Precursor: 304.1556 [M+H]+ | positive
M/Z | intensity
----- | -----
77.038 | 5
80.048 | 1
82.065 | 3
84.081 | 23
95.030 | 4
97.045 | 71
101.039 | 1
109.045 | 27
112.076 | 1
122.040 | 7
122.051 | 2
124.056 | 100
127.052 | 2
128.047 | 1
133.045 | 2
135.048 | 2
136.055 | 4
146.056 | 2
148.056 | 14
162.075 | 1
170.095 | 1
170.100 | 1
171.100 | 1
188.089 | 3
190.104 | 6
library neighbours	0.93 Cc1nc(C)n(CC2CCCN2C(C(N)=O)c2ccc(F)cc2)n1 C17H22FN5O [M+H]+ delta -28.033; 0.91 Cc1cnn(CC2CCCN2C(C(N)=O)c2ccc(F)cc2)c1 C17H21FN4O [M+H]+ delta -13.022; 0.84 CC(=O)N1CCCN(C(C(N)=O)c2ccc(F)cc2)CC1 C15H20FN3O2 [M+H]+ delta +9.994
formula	C15H18FN5O
groups	amide; tertiary amine; benzene ring; pyrrolidine; aryl fluoride
smiles	NC(=O)C(c1ccc(F)cc1)N1CCCC1Cn1cncn1
instrument	Bruker timsTOF Pro 2
collision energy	60 eV
ccs	166.2
